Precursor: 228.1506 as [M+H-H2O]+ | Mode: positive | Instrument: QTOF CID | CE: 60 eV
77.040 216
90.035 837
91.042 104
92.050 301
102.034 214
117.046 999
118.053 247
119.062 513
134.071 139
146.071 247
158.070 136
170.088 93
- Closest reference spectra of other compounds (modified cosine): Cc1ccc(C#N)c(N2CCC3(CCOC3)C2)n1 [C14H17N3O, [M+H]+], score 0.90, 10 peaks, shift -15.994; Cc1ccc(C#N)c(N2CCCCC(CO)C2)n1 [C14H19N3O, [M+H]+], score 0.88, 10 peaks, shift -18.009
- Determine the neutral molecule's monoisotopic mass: 245.1528
- MolecularFormula: C14H19N3O
- Write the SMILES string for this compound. Cc1ccnc(N2CCCC(C)(O)CC2)c1C#N
- Identify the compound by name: 2-(4-hydroxy-4-methylazepan-1-yl)-4-methylpyridine-3-carbonitrile
